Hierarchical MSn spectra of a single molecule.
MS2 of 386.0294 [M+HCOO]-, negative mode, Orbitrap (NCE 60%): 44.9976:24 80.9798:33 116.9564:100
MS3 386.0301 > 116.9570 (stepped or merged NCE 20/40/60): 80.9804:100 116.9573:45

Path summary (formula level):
C16H17ClNO4S2- -(C12H15NO4S)-> C4H2ClS-
MolecularFormula: C15H16ClNO2S2. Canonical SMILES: O=C(NCC1(c2ccsc2)CCOCC1)c1ccc(Cl)s1.
